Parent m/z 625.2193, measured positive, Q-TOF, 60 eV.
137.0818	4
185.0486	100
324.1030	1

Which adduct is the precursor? [2M+Na]+
Provide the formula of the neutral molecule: C14H20FNO3S
Write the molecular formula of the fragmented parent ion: C28H40F2N2NaO6S2+
